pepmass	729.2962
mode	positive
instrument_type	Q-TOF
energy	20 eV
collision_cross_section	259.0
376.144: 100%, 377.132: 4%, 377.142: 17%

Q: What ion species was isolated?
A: [2M+Na]+
Q: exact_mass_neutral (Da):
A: 353.1540
Q: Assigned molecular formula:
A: C20H20FN3O2
